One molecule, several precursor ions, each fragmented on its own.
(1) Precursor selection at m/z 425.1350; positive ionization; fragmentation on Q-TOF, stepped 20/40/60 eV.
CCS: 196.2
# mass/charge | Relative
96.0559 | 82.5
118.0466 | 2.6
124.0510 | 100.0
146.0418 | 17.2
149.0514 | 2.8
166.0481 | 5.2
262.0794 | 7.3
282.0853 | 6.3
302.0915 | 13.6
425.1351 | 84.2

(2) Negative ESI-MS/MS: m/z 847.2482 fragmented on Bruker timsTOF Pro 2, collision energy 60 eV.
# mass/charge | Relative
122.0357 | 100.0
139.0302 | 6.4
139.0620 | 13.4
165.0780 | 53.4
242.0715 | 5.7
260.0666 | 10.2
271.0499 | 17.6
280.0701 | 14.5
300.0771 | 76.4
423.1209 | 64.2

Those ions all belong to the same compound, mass 424.1277 from 425.1350 as [M+H]+; 424.1277 from 847.2482 as [2M-H]-.
Q: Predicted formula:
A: C18H16F4N6O2
Q: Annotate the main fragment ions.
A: from the [2M-H]- precursor, 271.0499 C12H7F4N2O-; 165.0780 C7H9N4O-; 139.0620 C5H7N4O-; 122.0357 C5H4N3O-
Q: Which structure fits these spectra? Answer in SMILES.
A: O=C(CCc1nnc[nH]1)N1CCC(c2nc(-c3ccc(F)cc3)no2)(C(F)(F)F)C1
